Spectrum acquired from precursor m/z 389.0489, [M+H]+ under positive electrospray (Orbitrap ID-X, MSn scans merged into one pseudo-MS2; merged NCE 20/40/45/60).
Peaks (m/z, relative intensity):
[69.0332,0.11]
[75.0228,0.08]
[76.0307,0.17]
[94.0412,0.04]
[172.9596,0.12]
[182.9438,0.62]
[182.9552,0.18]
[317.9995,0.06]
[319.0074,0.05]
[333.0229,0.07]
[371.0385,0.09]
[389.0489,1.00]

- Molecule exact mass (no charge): 388.0423
- Characteristic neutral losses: H2O (water) to 371.0385
- Which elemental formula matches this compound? C18H17BrN2O3
- Equivalents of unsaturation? 11
- Which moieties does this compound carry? amide, lactam, methoxy, benzene ring, aryl bromide
- In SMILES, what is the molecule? Brc1cccc(C(=O)Nc2ccc(N3CCCC3=O)c(OC)c2)c1
